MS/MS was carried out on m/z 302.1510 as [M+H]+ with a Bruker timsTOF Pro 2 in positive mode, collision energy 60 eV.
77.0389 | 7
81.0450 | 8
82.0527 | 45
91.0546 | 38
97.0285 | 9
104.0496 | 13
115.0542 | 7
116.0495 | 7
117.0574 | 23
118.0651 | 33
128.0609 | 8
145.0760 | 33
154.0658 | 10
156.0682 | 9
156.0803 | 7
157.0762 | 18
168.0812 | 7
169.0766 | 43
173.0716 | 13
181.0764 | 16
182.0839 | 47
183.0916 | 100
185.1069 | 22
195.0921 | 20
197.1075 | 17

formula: C16H19N3O3
precursor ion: C16H20N3O3+
groups: amide; alcohol; benzene ring; imidazole
smiles: O=C(NCCO)C1CCOC1c1nccn1-c1ccccc1
